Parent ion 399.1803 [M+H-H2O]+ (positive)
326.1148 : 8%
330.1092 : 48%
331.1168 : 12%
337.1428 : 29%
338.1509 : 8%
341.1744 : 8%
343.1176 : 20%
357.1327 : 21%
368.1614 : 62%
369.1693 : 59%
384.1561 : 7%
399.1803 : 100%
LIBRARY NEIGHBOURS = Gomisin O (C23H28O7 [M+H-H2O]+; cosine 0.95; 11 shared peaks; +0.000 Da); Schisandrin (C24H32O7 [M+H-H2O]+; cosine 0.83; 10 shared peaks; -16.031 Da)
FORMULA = C23H28O7
FRAGMENTS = 369.1693 C22H25O5+; 368.1614 C22H24O5+; 357.1327 C20H21O6+; 343.1176 C19H19O6+; 341.1744 C21H25O4+; 337.1428 C21H21O4+; 331.1168 C18H19O6+; 330.1092 C18H18O6+
NP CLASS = Shikimates and Phenylpropanoids; Lignans
GROUPS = alcohol, methoxy, benzene ring
SMILES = COc1cc2c(c(OC)c1OC)-c1c(cc3c(c1OC)OCO3)CC(C)C(C)(O)C2
NAME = Schisandrol B
INSTRUMENT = Orbitrap ID-X
COLLISION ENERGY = NCE 20
